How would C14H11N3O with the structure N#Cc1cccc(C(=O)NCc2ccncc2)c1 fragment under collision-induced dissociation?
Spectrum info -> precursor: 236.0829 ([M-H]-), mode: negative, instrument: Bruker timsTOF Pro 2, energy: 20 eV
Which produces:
Dominant (> 30 %): 102.035 [C7H4N-] / 236.083 [C14H10N3O-] / 133.041 [C7H5N2O-] / 105.046 [C6H5N2-]
